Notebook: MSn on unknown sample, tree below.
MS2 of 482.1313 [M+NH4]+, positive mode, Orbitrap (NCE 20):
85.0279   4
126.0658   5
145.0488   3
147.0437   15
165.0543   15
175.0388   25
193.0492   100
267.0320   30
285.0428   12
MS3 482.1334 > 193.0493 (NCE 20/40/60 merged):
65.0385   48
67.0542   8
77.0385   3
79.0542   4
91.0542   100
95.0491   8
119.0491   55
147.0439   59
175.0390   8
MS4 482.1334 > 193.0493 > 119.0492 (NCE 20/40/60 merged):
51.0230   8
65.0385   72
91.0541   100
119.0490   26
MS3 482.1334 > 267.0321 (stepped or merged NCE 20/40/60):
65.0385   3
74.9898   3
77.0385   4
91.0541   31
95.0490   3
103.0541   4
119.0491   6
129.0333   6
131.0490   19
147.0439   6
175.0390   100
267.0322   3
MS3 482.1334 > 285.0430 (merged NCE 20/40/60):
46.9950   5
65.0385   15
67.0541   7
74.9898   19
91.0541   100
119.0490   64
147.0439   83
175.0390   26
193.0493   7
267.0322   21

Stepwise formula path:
C18H28NO12S+ -(C8H19NO8S)-> C10H9O4+ -(C2H2O3)-> C8H7O+
C18H28NO12S+ -(C6H17NO7)-> C12H11O5S+
C18H28NO12S+ -(C6H15NO6)-> C12H13O6S+
{"formula": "C18H24O12S", "class": "Prenol lipids", "np_class": "Terpenoids > Monoterpenoids > Iridoids monoterpenoids", "name": "paederosidic acid", "smiles": "C(=O)(O)C1=COC(OC2OC(CO)C(O)C(O)C2O)C2C(COC(=O)SC)=CC(O)C12", "main_genus": "Paederia"}
